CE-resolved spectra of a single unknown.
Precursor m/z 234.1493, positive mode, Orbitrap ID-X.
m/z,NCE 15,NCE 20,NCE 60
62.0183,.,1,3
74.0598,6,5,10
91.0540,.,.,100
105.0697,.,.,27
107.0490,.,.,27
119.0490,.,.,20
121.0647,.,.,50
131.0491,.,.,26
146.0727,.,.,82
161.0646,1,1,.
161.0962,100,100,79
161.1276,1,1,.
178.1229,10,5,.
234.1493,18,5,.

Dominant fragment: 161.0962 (C11H13O+) at low energy, 91.0540 (C7H7+) at high energy.
{"adduct": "[M+H]+", "formula": "C14H19NO2", "class": "Benzenoids / Tetralins", "smiles": "CCC(=O)NC1CCc2cccc(OC)c2C1", "name": "8-M-PDOT"}
